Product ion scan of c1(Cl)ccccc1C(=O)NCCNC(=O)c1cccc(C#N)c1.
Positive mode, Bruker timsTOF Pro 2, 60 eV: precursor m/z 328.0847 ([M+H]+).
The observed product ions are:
mass/charge    Relative
-----------------------
   111.0001       1.000
   138.9952       0.420
    75.0231       0.187
   102.0347       0.134
   130.0293       0.085
    74.0153       0.056
